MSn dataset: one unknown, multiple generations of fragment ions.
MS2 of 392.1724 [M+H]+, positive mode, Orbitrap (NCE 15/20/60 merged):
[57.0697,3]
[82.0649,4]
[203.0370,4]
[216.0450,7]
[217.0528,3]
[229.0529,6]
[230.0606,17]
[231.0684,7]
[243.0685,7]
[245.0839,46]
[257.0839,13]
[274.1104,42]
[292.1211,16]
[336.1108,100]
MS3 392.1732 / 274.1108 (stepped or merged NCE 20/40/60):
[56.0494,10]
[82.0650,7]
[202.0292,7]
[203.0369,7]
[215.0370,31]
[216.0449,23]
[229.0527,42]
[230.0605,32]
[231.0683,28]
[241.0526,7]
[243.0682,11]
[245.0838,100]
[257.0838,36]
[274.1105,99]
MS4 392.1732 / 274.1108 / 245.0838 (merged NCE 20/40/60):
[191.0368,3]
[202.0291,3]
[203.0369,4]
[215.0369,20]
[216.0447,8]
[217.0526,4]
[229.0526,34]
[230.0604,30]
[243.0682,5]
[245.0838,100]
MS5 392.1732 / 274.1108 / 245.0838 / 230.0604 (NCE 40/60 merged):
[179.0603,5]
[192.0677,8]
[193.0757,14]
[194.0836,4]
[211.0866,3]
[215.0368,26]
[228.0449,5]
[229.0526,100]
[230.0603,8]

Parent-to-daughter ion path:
C20H27ClN3O3+, minus C5H10O3 gives C15H17ClN3+, minus CH3N gives C14H14ClN2+, minus CH3 gives C13H11ClN2+
Composition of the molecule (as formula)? C20H26ClN3O3
Suggested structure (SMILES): CC(C)(C)OC(=O)N1CCC(C(C)(O)c2ccc3cnc(Cl)cc3n2)CC1
